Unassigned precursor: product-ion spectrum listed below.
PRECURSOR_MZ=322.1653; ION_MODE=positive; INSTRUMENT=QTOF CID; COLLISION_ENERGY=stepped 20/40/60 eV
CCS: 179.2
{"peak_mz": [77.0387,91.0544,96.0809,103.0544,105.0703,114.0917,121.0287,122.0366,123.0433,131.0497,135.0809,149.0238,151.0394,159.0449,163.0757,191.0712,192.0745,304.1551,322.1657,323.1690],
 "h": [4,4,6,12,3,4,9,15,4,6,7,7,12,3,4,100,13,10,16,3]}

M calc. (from [M+H]+): 322.1653 - 1.0073 = 321.1580 Da
Formula: C17H23NO5, +1.2 ppm, RDBE 7 (one of 27 candidates at 10 ppm).
Fragment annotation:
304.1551 C17H22NO4+, loss of water (H2O)
191.0712 C11H11O3+, loss of C6H13NO2
151.0394 C8H7O3+, loss of C9H17NO2
149.0238 C8H5O3+, loss of C9H19NO2
135.0809 C9H11O+, loss of C8H13NO4
131.0497 C9H7O+, loss of C8H17NO4
122.0366 C7H6O2+, loss of C10H18NO3
121.0287 C7H5O2+, loss of C10H19NO3
103.0544 C8H7+, loss of C9H17NO5
Final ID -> OC1(CO)CCCN(C(=O)c2ccc(OCC=C)c(OC)c2)C1 | C17H23NO5
